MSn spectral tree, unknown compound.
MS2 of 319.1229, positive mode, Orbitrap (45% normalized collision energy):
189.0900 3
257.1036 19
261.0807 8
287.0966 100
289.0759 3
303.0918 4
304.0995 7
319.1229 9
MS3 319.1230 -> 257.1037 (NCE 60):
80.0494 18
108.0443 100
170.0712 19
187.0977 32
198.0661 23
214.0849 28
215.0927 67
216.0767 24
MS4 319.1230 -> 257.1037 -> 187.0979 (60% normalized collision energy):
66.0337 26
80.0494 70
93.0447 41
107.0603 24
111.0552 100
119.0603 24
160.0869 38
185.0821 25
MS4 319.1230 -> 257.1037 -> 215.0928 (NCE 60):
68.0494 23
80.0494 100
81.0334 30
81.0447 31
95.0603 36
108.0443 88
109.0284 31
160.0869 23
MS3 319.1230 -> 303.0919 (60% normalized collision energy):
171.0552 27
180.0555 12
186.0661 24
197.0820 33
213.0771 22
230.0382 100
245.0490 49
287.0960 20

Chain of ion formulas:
C15H19N4O2S+ -(C2H6S)-> C13H13N4O2+
C15H19N4O2S+ -(CH4)-> C14H15N4O2S+
{"adduct": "[M+H]+", "formula": "C15H18N4O2S", "smiles": "COc1ccc(NC(C)=O)cc1Nc1nc(SC)ncc1C", "name": "N-(4-methoxy-3-{[5-methyl-2-(methylsulfanyl)pyrimidin-4-yl]amino}phenyl)acetamide"}
